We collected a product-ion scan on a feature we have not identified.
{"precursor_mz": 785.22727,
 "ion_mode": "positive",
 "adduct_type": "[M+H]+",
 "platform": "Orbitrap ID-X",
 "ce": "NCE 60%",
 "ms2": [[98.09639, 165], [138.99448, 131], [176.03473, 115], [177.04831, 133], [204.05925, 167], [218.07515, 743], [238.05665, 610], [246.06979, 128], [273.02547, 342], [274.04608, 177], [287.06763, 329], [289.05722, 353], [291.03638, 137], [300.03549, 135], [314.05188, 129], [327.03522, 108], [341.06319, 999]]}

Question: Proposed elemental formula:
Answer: C38H37ClN8O7S
Question: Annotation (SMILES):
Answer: Cc1sc2c(c1C)C(c1ccc(Cl)cc1)=NC(CC(=O)NCCCCNC(=O)COc1cccc3c1C(=O)N(C1CCC(=O)NC1=O)C3=O)c1nnc(C)n1-2
Question: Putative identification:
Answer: dBET1
